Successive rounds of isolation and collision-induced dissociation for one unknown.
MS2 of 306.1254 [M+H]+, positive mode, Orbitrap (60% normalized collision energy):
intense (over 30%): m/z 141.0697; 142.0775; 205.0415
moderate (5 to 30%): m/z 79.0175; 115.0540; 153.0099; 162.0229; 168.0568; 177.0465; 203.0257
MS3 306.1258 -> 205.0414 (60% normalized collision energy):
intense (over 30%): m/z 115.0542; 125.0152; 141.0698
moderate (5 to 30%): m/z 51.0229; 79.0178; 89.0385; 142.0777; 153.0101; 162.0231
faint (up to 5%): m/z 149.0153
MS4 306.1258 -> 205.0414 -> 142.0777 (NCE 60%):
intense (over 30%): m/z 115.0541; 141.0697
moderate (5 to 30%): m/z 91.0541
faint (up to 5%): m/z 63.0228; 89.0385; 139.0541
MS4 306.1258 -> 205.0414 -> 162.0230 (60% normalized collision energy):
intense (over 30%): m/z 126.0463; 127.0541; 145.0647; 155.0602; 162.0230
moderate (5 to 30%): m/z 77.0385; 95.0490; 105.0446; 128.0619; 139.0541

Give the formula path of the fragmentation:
C17H21ClNO2+ -(C5H11NO)-> C12H10ClO+ -(CClO)-> C11H10+
C17H21ClNO2+ -(C5H11NO)-> C12H10ClO+ -(C2H3O)-> C10H7Cl+
{"formula": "C17H20ClNO2", "name": "1-[5-(3-chloro-2-methylphenyl)furan-2-yl]-N-(tetrahydrofuran-2-ylmethyl)methanamine", "smiles": "Cc1c(Cl)cccc1-c1ccc(CNCC2CCCO2)o1"}
